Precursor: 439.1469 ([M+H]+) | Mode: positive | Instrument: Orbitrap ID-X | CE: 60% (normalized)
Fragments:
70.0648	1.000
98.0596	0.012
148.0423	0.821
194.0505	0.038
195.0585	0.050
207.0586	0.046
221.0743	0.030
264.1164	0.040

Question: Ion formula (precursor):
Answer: C19H27N4O4S2+
Question: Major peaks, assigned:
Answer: 195.0585 C9H11N2OS+; 148.0423 C5H10NO2S+; 70.0648 C4H8N+
Question: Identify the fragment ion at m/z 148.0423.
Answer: C5H10NO2S+
Question: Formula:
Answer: C19H26N4O4S2
Question: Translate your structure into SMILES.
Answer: CS(=O)(=O)N1CCCC1C(=O)N1CCN(c2nc3c(OC)ccc(C)c3s2)CC1
